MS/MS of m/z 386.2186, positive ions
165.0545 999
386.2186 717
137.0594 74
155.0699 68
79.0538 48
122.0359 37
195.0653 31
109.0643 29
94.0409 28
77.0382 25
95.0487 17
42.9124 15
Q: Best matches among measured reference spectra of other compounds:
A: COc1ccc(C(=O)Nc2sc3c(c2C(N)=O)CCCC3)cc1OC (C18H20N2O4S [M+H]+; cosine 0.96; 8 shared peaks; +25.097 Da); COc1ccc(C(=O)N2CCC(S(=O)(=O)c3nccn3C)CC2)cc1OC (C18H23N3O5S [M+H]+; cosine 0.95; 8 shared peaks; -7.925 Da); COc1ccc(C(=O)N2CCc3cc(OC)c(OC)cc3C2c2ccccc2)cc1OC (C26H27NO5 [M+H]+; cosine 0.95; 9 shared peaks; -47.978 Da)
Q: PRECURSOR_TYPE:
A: [M+H]+
Q: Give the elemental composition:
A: C20H27N5O3
Q: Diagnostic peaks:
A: 77.0382 = phenyl
Q: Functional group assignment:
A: amide, methoxy, benzene ring, piperazine, pyrimidine
Q: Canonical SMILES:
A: CCNc1cc(C)nc(N2CCN(C(=O)c3ccc(OC)c(OC)c3)CC2)n1
Q: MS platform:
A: Orbitrap ID-X
Q: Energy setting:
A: NCE 20/45/60 merged
